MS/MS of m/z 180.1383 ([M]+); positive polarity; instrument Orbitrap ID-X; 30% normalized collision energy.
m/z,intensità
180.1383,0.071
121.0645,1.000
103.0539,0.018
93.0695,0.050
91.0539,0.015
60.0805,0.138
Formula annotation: C11H18NO+. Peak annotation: 121.0645 C8H9O+, 93.0695 C7H9+, 60.0805 C3H10N+. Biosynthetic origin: Alkaloids > Tyrosine alkaloids. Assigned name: Candicine. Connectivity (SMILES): C[N+](C)(C)CCc1ccc(O)cc1. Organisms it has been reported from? Zanthoxylum rhoifolium, Zanthoxylum martinicense.
